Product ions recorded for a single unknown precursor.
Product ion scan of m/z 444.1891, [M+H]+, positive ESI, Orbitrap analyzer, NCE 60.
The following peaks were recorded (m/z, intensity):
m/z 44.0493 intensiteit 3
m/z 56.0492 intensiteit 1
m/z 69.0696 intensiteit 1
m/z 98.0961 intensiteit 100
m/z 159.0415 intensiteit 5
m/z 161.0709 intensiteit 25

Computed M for [M+H]+: 444.1891 - 1.0073 = 443.1818
Mass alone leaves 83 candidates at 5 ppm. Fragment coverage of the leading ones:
C22H21N9O2 0.0 ppm, 100%
C18H26FN5O7 +0.4 ppm, 100%
C24H24F3N3O2 -0.5 ppm, 100%
In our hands C24H24F3N3O2 and C22H21N9O2 covered the product ions equally; we went with C24H24F3N3O2 (-0.5 ppm, RDBE 13).
Diagnostic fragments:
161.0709 C9H9N2O+, loss of C15H16F3NO
159.0415 C8H6F3+, loss of C16H19N3O2
98.0961 C6H12N+, loss of C18H13F3N2O2
Bond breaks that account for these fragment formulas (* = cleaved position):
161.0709 *n1c(C)nc2ccccc2c1=O
159.0415 *Cc1cccc(C(F)(F)F)c1
98.0961 *CC1CCN(*)CC1
We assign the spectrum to 2-methyl-3-[(1-{2-[3-(trifluoromethyl)phenyl]acetyl}piperidin-4-yl)methyl]-3,4-dihydroquinazolin-4-one, formula C24H24F3N3O2, SMILES Cc1nc2ccccc2c(=O)n1CC1CCN(C(=O)Cc2cccc(C(F)(F)F)c2)CC1.
